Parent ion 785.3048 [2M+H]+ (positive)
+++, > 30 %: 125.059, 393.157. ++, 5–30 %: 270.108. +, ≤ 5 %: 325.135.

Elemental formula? C21H20N4O4. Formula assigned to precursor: C42H41N8O8+. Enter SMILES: COCC(NC(=O)c1cccc(-c2c[nH]c3nc(=O)n(C)c-3c2)c1)c1ccco1. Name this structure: N-[1-(furan-2-yl)-2-methoxyethyl]-3-{1-methyl-2-oxo-1H,2H,4H-imidazo[4,5-b]pyridin-6-yl}benzamide. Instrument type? Bruker timsTOF Pro 2. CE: 20 eV. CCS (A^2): 285.8.
